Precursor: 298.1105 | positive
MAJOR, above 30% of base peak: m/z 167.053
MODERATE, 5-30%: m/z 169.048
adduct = [M+H]+
neutral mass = 297.1035
formula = C14H19NO4S
fragments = 167.053 C9H11OS+
smiles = C(=O)(O)C1COCCN1C(=O)c1cc(CCC)c(C)s1
instrument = Bruker timsTOF Pro 2
collision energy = 20 eV
ccs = 168.2
